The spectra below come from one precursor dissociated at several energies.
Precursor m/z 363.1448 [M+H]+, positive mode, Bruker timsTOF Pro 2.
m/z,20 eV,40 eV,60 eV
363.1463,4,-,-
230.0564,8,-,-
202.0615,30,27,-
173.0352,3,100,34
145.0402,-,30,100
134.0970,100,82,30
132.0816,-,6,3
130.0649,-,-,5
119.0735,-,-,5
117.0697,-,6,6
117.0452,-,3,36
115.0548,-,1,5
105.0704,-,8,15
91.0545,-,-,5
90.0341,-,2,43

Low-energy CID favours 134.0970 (C9H12N+), whereas high-energy CID favours 145.0402 (C8H5N2O+).
- Candidate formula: C20H18N4O3
- Inferred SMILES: O=C(NCC(=O)N1CCc2ccccc2C1)c1n[nH]c(=O)c2ccccc12
